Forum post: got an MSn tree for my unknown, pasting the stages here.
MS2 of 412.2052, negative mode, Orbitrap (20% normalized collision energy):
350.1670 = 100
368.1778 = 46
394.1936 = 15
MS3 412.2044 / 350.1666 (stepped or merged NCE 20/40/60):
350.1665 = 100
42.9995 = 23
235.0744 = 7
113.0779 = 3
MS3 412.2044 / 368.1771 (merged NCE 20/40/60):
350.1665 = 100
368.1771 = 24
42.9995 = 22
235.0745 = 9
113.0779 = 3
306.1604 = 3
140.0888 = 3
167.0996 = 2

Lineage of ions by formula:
C21H27BN3O5-, minus C2H6O2 gives C19H21BN3O3-
C21H27BN3O5-, minus C2H4O gives C19H23BN3O4-
Which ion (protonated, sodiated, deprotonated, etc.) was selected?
[M-H]-
State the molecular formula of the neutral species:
C21H28BN3O5
Classification:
Carboxylic acids and derivatives / Amino acids, peptides, and analogues
Output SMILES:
CC(C)CC(NC(=O)C(NC(=O)c1cccc(-c2ccccc2)n1)C(C)O)B(O)O
Molecule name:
Delanzomib
